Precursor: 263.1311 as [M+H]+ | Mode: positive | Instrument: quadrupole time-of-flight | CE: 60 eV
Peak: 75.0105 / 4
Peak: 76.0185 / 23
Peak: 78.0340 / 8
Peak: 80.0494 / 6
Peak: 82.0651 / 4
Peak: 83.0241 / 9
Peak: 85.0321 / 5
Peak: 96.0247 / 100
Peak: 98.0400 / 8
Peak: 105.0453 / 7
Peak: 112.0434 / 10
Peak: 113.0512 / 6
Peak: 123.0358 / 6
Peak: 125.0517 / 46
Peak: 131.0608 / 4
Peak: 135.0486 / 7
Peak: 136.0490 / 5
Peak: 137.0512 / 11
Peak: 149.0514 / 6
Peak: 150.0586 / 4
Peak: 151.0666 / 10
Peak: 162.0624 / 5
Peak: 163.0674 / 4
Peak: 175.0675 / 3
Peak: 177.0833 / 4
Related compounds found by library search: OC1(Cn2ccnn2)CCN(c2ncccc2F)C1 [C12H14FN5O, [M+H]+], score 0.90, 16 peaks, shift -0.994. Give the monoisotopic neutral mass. 262.1230. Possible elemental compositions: C10H16F2N4O2 (-1.2 ppm), C13H15FN4O (+3.2 ppm), C8H15F5N4 (+8.1 ppm), C12H19FO5 (+8.3 ppm); 15 CHNOPSFCl formulas within 10 ppm. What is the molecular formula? C13H15FN4O. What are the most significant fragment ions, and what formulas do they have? 137.0512 C7H6FN2+; 125.0517 C6H6FN2+; 112.0434 C5H5FN2+; 96.0247 C5H3FN+; 76.0185 C5H2N+. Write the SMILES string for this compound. Cc1noc(C2CCN(c3ncccc3F)CC2)n1.
